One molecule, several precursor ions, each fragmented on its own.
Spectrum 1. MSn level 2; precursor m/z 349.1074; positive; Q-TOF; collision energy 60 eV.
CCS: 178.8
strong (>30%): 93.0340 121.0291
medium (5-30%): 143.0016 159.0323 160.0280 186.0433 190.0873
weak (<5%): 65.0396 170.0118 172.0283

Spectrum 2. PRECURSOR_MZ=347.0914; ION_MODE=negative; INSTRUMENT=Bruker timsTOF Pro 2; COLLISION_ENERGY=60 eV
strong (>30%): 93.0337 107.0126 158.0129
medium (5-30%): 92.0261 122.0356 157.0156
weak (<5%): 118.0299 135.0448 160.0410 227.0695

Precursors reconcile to 348.1001 from 349.1074 as [M+H]+, 348.0987 from 347.0914 as [M-H]-.
FORMULA: C16H17ClN4O3
FRAGMENTS: from the [M+H]+ precursor, 186.0433 C7H9ClN3O+, 160.0280 C5H7ClN3O+, 143.0016 C5H4ClN2O+, 121.0291 C7H5O2+, 93.0340 C6H5O+
SMILES: COc1ncc(Cl)c(N2CCN(C(=O)c3ccc(O)cc3)CC2)n1
